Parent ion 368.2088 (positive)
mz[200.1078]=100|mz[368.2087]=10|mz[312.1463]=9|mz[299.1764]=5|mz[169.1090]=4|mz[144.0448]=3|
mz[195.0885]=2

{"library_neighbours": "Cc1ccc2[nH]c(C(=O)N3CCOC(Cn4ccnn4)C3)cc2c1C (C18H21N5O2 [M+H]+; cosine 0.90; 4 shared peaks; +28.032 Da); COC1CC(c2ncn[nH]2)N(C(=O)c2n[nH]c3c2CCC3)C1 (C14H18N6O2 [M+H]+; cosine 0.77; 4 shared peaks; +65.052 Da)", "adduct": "[M+H]+", "neutral_mass": "367.2008", "formula": "C20H25N5O2", "fragments": "312.1463 C16H18N5O2+, 299.1764 C18H23N2O2+, 200.1078 C13H14NO+, 169.1090 C7H13N4O+, 144.0448 C9H6NO+", "neutral_losses": "C4H8 (butene) to 312.1463", "smiles": "CC(C)(C)c1ccc2cc(C(=O)N3CCOC(Cn4ccnn4)C3)[nH]c2c1", "instrument": "Bruker timsTOF Pro 2", "collision_energy": "20 eV", "ccs": "195.3"}
